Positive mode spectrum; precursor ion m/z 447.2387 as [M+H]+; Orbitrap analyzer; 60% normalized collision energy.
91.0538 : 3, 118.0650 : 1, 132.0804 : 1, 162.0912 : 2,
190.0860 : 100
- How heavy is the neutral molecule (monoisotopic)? 446.2318
- What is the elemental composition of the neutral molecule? C26H30N4O3
- Label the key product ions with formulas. 190.0860 C11H12NO2+
- Elucidated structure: c1(=O)c2ccccc2nc(C)n1CC1CCN(C(=O)c2ccc(N3CCOCC3)cc2)CC1
